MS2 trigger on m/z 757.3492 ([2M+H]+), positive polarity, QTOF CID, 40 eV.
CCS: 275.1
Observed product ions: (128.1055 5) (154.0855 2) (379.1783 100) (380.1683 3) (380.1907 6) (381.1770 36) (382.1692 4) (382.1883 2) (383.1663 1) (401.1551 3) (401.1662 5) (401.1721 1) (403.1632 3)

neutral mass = 378.1710
formula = C20H27ClN2O3
fragments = 379.1783 C20H28ClN2O3+; 128.1055 C7H14NO+
groups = urea; benzene ring; aryl chloride
smiles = O=C(NCC1(c2cccc(Cl)c2)CCOCC1)N1CC(C2CCOC2)C1
name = N-{[4-(3-chlorophenyl)oxan-4-yl]methyl}-3-(oxolan-3-yl)azetidine-1-carboxamide
